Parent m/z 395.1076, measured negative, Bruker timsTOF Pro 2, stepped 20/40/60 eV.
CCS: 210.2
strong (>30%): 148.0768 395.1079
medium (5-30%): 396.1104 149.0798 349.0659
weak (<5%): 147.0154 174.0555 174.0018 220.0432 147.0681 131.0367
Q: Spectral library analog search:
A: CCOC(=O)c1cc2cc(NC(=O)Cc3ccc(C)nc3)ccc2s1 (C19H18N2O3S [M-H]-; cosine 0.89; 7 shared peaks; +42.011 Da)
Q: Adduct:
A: [M-H]-
Q: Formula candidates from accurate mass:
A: C21H20N2O4S (+1.3 ppm), C26H17FO3 (-3.3 ppm), C18H19ClF2N4O2 (-4.0 ppm), C13H18F6N2O5 (+7.3 ppm), C11H24O15 (+8.5 ppm); 182 CHNOPSFCl formulas within 10 ppm
Q: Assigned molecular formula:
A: C21H20N2O4S
Q: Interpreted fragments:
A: 349.0659 C19H13N2O3S-; 174.0555 C10H8NO2-; 148.0768 C9H10NO-; 147.0154 C8H5NS-
Q: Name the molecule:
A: ethyl 5-[2-(4-acetamidophenyl)acetamido]-1-benzothiophene-2-carboxylate
Q: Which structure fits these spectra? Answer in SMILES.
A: CCOC(=O)c1cc2cc(NC(=O)Cc3ccc(NC(C)=O)cc3)ccc2s1
